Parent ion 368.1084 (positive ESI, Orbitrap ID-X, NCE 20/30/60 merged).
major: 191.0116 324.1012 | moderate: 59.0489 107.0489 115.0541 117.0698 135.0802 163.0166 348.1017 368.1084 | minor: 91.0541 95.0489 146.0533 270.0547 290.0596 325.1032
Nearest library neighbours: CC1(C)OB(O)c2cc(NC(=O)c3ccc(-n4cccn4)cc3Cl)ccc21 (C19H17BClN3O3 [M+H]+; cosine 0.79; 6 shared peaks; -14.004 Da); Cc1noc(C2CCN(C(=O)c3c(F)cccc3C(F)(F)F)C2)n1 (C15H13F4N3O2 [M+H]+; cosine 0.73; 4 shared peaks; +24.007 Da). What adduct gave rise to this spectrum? [M+H]+. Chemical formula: C17H14BF4NO3. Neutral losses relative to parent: FH (hydrogen fluoride) to 348.1017. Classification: Benzene and substituted derivatives / Trifluoromethylbenzenes. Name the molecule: Acoziborole. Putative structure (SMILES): CC1(C)OB(O)c2cc(NC(=O)c3ccc(F)cc3C(F)(F)F)ccc21.
